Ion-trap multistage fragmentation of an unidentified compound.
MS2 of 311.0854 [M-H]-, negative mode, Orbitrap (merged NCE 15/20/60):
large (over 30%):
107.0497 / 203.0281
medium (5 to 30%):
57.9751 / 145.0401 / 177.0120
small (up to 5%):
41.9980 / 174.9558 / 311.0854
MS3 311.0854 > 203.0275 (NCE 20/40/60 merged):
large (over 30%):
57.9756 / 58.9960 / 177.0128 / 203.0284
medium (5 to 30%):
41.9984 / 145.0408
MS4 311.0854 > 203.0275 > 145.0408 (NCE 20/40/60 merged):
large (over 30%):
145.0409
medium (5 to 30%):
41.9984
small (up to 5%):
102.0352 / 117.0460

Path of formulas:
C17H15N2O2S- -(C7H8O)-> C10H7N2OS- -(C2H2S)-> C8H5N2O-
formula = C17H16N2O2S
smiles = Cc1cccc(OCCSc2nc(=O)c3ccccc3[nH]2)c1
